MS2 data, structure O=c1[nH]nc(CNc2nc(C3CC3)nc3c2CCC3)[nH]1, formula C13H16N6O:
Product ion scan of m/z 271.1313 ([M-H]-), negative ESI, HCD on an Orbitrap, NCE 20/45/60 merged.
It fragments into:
(41.0141, 5.5)
(41.9981, 3.7) (CNO-)
(66.0344, 7.2)
(96.0201, 2.4) (C3H2N3O-)
(107.0610, 5.8)
(172.0876, 4.8) (C10H10N3-)
(174.1035, 65.9) (C10H12N3-)
(271.1313, 100.0) (C13H15N6O-)
